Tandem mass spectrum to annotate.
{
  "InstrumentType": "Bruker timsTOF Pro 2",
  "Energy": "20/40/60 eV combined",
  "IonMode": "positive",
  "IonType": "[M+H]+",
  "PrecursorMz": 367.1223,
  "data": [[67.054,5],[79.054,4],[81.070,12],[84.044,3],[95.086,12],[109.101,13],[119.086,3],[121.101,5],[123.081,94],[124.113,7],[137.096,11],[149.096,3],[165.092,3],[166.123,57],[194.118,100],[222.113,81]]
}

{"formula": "C18H20ClFN2O3", "smiles": "O=C(CN1C(=O)CC2(CCCCC2)CC1=O)Nc1ccc(F)c(Cl)c1"}
